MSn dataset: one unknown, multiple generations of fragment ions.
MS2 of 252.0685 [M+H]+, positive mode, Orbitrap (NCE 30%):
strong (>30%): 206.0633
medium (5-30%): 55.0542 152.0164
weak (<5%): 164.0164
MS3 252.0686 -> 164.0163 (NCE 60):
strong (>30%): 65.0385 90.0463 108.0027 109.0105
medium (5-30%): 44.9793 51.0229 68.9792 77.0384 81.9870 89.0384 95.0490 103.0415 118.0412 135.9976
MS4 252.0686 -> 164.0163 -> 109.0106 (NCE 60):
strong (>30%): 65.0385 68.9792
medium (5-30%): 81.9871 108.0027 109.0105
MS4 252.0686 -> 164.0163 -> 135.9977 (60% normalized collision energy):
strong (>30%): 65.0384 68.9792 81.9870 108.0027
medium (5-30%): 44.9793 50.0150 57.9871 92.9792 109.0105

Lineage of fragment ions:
C12H14NO3S+ -(C4H8O2)-> C8H6NOS+ -(C2HNO)-> C6H5S+
C12H14NO3S+ -(C4H8O2)-> C8H6NOS+ -(CH2N)-> C7H4OS+
1. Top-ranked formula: C12H13NO3S
2. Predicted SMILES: CC(C)C(C(=O)O)n1sc2ccccc2c1=O
